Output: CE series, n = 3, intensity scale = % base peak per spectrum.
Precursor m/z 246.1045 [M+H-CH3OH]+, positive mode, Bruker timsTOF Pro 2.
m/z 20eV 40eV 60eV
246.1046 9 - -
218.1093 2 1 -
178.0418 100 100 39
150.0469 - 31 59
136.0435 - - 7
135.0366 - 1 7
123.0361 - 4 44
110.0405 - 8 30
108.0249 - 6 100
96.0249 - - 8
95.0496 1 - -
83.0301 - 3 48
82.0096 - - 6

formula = C14H16FN3O2
smiles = COC(C)(C(=O)Nc1nc2ccc(F)cc2[nH]1)C1CC1
